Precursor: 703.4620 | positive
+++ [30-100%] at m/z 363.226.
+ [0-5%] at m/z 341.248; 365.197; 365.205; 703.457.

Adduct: [2M+Na]+
Formula: C18H32N2O4
Rdbe: 4
Instrument: Bruker timsTOF Pro 2
Collision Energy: 20 eV
Ccs: 264.0
